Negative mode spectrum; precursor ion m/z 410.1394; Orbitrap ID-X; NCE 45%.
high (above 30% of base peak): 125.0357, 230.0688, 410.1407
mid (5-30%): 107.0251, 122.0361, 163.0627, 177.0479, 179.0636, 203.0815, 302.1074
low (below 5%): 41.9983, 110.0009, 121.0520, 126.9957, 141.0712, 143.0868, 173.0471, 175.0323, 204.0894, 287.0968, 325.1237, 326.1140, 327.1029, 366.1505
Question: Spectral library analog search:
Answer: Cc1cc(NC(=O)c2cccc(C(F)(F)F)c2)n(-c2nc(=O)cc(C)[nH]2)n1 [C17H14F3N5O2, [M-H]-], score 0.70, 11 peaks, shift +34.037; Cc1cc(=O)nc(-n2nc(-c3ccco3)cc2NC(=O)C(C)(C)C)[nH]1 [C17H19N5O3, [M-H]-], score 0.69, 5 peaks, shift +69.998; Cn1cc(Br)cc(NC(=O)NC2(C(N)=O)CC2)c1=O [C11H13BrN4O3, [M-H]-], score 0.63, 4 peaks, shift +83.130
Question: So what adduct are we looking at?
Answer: [M-H]-
Question: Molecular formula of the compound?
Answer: C21H22ClN5O2
Question: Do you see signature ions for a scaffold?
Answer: 41.9983 = cyanate
Question: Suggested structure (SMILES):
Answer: C(=O)(Nc1cc(C)nn1-c1nc(=O)cc(C)[nH]1)C1(c2ccc(Cl)cc2)CCCC1
